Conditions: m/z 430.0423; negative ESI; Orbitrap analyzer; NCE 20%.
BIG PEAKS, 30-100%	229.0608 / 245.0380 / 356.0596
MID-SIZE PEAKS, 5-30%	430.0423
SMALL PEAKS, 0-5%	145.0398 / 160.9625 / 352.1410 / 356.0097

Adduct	[M-H]-
Formula	C20H15ClFN3O3S
Groups	amide; thioether; benzene ring; furan; pyrimidine; aryl fluoride; aryl chloride
Smiles	CCn1c(SCC(=O)Nc2ccc(F)c(Cl)c2)nc2c(oc3ccccc32)c1=O
